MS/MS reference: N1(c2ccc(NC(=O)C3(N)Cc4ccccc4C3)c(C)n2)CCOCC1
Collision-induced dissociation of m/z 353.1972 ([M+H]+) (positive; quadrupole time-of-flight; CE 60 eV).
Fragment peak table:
≤ 5 % | 107.061, 150.103, 133.077, 78.035, 202.098, 162.067, 121.077, 132.081, 151.051, 159.056, 188.082
5–30 % | 133.041, 220.108, 105.045, 174.067, 148.088, 115.055, 149.069, 143.050
> 30 % | 176.082
CCS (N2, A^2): 196.1
